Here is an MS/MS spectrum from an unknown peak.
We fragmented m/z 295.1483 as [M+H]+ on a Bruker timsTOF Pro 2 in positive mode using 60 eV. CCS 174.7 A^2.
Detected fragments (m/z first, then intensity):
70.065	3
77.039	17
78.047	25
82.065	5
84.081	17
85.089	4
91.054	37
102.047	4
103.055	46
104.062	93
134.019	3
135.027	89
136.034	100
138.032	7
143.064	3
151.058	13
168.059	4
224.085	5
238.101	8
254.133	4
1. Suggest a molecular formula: C15H22N2O2S
2. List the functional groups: alcohol; urea; thioether; benzene ring; pyrrolidine
3. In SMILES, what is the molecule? CSc1ccc(C(C)NC(=O)N2CCC(C)(O)C2)cc1
